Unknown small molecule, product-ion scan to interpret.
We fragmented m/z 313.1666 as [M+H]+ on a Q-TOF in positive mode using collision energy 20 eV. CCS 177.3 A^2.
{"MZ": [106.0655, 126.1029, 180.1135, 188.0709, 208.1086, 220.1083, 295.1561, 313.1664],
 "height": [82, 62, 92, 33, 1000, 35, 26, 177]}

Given [M+H]+, one obtains M = 313.1666 - 1.0073 = 312.1593 Da.
31 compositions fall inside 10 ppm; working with C17H20N4O2 (+2.2 ppm; RDBE 10).
Identify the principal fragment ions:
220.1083 C11H14N3O2+, loss of C6H7N
208.1086 C10H14N3O2+, loss of C7H7N
180.1135 C9H14N3O+, loss of C8H7NO
126.1029 C6H12N3+, loss of C11H9NO2
106.0655 C7H8N+, loss of C10H13N3O2
Which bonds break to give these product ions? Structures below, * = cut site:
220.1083 *CC(CC(*)=O)C(=O)Nc1n[nH]c(CC)c1C
208.1086 *C(=O)CC(*)C(=O)Nc1n[nH]c(CC)c1C
126.1029 *Nc1n[nH]c(CC)c1C
106.0655 *CN(*)c1ccccc1
Correct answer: c1ccc(N2CC(C(=O)Nc3n[nH]c(CC)c3C)CC2=O)cc1 with formula C17H20N4O2
A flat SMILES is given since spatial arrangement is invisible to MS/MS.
